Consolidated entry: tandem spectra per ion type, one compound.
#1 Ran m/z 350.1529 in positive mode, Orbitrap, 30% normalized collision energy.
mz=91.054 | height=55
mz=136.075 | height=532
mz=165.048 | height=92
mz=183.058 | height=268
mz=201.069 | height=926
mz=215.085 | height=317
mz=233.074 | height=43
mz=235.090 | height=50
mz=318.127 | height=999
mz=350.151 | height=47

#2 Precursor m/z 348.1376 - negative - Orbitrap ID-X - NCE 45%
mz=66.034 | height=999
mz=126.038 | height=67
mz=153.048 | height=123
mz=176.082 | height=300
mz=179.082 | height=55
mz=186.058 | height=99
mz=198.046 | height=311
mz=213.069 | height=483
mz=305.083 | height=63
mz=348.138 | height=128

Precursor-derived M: 349.1456 from 350.1529 as [M+H]+; 349.1449 from 348.1376 as [M-H]-.
Chemical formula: C17H23N3O3S
Peak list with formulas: from the [M+H]+ precursor, 318.127 C16H20N3O2S+, 215.085 C9H15N2O2S+, 201.069 C8H13N2O2S+, 183.058 C8H11N2OS+, 136.075 C8H10NO+
What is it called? methyl 5-isobutyl-2-{[4-(1H-pyrrol-1-yl)butanoyl]amino}-1,3-thiazole-4-carboxylate
Structure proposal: COC(=O)c1nc(NC(=O)CCCn2cccc2)sc1CC(C)C
